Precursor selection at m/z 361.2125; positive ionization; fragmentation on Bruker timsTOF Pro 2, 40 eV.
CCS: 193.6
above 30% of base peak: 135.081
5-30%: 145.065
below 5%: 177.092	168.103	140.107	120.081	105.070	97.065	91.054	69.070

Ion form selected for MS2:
[M+H]+
Neutral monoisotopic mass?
360.2049
Assigned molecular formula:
C20H28N2O4
Top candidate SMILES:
O=C(NC(C)C(=O)NC(CC(=O)OC)c1ccc(C)cc1)C1CCCC1
